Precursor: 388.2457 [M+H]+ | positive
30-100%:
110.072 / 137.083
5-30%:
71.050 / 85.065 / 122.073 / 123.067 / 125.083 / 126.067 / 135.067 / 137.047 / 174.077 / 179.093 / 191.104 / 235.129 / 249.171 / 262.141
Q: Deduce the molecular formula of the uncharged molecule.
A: C19H29N7O2
Q: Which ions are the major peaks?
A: 137.083 C6H9N4+, 137.047 C5H5N4O+, 135.067 C6H7N4+, 126.067 C5H8N3O+, 125.083 C5H9N4+, 122.073 C6H8N3+, 110.072 C5H8N3+, 71.050 C4H7O+
Q: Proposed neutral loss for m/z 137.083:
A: C13H21N3O2
Q: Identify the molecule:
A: 6-[2-(3-methyl-1H-1,2,4-triazol-5-yl)morpholin-4-yl]-N-[2-(propan-2-yl)oxan-3-yl]pyrimidin-4-amine
Q: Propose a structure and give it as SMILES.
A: C1COC(C(C)C)C(Nc2cc(N3CCOC(c4nc(C)n[nH]4)C3)ncn2)C1
Q: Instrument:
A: Bruker timsTOF Pro 2
Q: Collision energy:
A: 60 eV
Q: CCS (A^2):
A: 200.9
